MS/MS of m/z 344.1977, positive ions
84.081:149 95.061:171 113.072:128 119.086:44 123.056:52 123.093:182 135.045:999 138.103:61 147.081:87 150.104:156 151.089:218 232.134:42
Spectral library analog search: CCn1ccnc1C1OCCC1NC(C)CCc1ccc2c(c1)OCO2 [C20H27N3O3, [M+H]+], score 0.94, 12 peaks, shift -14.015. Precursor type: [M+H]+. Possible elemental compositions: C19H25N3O3 (+2.4 ppm), C9H23F2N9O3 (+3.6 ppm), C12H22FN9O2 (+6.9 ppm); 39 CHNOPSFCl formulas within 10 ppm. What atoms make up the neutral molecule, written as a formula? C19H25N3O3. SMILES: CC(CCc1ccc2c(c1)OCO2)NC1CCOC1c1nccn1C. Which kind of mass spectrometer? Bruker timsTOF Pro 2. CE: 40 eV. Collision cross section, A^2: 174.9.
